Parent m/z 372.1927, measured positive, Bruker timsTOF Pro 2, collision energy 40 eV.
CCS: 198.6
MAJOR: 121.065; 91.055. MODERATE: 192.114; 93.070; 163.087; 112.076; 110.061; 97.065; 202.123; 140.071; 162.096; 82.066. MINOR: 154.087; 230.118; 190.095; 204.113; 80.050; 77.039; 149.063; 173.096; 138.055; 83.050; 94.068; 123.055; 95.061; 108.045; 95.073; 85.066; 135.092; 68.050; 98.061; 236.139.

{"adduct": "[M+H]+", "neutral_mass": "371.1845", "precursor_ion": "C20H26N3O4+", "fragments": "192.114 C10H14N3O+; 163.087 C9H11N2O+; 121.065 C8H9O+; 112.076 C6H10NO+; 110.061 C6H8NO+; 97.065 C6H9O+; 93.070 C7H9+; 91.055 C7H7+", "formula": "C20H25N3O4", "rdbe": "10", "groups": "amide, methoxy, benzene ring, piperidine", "smiles": "COC1(c2nc(C3CC3)no2)CCN(C(=O)COc2ccccc2C)CC1"}
